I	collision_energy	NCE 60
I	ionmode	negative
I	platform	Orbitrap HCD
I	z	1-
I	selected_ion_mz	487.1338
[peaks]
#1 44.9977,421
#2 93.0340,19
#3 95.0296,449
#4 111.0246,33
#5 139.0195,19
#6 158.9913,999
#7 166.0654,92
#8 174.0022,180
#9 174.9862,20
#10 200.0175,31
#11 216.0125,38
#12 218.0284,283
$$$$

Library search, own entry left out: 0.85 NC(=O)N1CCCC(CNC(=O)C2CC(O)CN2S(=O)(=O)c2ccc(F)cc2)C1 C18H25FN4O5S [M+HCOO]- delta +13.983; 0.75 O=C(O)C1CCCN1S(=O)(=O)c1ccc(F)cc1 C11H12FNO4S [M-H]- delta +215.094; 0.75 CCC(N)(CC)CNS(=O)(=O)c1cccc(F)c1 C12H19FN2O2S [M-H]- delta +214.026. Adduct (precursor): [M+HCOO]-. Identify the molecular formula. C23H23FN2O4S. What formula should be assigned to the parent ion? C24H24FN2O6S-. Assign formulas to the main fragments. 218.0284 C11H8NO2S-; 174.0022 C9H4NOS-; 166.0654 C12H8N-; 95.0296 C6H4F-. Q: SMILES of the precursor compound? O=S(=O)(c1ccc(F)cc1)N(CCO)CC(O)Cn1c2ccccc2c2ccccc21.
